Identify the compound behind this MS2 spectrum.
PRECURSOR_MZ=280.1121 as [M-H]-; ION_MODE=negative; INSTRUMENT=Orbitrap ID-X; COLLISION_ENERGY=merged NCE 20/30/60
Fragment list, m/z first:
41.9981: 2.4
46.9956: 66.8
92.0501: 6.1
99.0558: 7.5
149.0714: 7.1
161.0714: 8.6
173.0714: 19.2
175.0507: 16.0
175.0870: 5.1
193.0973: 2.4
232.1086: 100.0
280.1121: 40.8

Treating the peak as [M-H]- leaves a neutral of 280.1121 + 1.0073 = 281.1194 Da.
At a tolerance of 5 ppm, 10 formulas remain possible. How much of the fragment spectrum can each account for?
C13H19N3O2S -1.5 ppm, 100%
C8H20ClN7S +1.5 ppm, 45%
C10H17F2N3O4 +2.4 ppm, 7%
C15H20ClNO2 +4.0 ppm, 4%
Assigning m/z 41.9981 as CNO- works for C13H19N3O2S; the same peak has no subformula in C8H20ClN7S.
Final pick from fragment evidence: C13H19N3O2S, at -1.5 ppm, RDBE 6.
Here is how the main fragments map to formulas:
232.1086 C12H14N3O2-, loss of methanethiol (CH4S)
175.0870 C10H11N2O-, loss of C3H7NOS
175.0507 C9H7N2O2-, loss of C4H11NS
173.0714 C10H9N2O-, loss of C3H9NOS
161.0714 C9H9N2O-, loss of C4H9NOS
149.0714 C8H9N2O-, loss of C5H9NOS
99.0558 C4H7N2O-, loss of C9H11NOS
92.0501 C6H6N-, loss of C7H12N2O2S
46.9956 CH3S-, loss of C12H15N3O2
Solution: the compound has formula C13H19N3O2S and SMILES CNC(=O)c1cccc(NC(=O)C(N)CCSC)c1.
